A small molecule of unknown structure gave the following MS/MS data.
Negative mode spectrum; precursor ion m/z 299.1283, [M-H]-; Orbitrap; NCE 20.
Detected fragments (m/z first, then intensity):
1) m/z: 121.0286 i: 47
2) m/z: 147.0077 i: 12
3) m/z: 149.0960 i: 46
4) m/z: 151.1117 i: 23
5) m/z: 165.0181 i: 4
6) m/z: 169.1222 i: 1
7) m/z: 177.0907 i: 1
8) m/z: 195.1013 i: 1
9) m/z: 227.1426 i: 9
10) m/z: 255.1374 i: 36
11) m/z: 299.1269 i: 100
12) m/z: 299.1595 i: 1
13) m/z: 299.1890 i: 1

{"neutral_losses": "CO2 (carbon dioxide) to 255.1374", "formula": "C18H20O4", "smiles": "O=C(O)c1ccccc1C(=O)OC1CC2CC1C1CCCC21"}
